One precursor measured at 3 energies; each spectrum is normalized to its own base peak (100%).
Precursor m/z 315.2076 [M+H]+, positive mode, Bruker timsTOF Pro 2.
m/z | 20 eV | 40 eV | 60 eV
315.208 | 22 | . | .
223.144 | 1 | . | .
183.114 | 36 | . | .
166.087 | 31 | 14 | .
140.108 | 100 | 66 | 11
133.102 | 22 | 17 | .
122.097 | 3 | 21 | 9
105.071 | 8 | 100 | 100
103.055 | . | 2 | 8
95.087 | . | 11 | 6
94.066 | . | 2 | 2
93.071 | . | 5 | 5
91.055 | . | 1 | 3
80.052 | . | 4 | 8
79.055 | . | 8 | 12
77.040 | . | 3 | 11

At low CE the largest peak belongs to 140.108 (C8H14NO+); by high CE, 105.071 (C8H9+) is largest.
1. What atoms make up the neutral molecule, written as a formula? C19H26N2O2
2. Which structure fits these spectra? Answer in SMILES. CCC(NC(=O)N1CC2C3CCC(O3)C2C1)c1ccc(C)cc1
